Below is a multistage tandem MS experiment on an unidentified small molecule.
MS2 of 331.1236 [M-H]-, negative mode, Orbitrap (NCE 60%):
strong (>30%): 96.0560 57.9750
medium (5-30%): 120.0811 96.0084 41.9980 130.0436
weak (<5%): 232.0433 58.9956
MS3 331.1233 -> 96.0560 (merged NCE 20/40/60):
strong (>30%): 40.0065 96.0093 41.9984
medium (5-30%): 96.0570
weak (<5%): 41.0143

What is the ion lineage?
C16H19N4O2S- -(C12H13NO2S)-> C4H6N3-
- Elemental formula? C16H20N4O2S
- Report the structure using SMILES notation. CC(C)=NNC1=NC(=O)C(CC(=O)Nc2cc(C)cc(C)c2)S1
